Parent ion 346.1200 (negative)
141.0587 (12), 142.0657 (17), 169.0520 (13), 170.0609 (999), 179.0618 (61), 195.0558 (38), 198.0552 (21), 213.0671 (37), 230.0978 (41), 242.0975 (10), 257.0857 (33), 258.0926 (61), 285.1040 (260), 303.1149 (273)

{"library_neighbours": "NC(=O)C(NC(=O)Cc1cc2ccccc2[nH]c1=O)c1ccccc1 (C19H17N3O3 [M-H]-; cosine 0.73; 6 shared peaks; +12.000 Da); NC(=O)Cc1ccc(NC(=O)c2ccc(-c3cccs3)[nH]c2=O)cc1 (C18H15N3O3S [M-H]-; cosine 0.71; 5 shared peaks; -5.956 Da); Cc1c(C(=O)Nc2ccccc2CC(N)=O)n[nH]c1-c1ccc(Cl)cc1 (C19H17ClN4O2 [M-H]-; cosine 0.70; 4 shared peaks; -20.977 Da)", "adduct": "[M-H]-", "formula": "C20H17N3O3", "fragments": "303.1149 C19H15N2O2-, 285.1040 C19H13N2O-, 213.0671 C12H9N2O2-, 195.0558 C12H7N2O-, 179.0618 C12H7N2-, 170.0609 C11H8NO-", "rdbe": "14", "smiles": "NC(=O)C(NC(=O)c1ccc(-c2ccccc2)[nH]c1=O)c1ccccc1", "instrument": "Bruker timsTOF Pro 2", "collision_energy": "40 eV", "ccs": "188.8"}
